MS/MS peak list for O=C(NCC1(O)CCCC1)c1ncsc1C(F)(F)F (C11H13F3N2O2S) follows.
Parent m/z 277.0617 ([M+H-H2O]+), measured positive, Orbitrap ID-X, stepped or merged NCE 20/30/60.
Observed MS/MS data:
#m/z,intensity,assignment
41.0386,2.4,C3H5+
53.0385,7.0,C4H5+
79.0541,32.9,C6H7+
81.0697,100.0,C6H9+
151.9775,17.9,C4HF3NS+
176.9928,19.3,C5H3F2N2OS+
196.9989,71.4,C5H4F3N2OS+
197.9830,49.7,
208.9991,4.6,C6H4F3N2OS+
277.0616,13.7,C11H12F3N2OS+
